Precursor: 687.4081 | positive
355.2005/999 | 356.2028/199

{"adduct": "[2M+Na]+", "formula": "C19H28N2O3", "instrument": "Bruker timsTOF Pro 2", "collision_energy": "60 eV", "ccs": "270.8"}
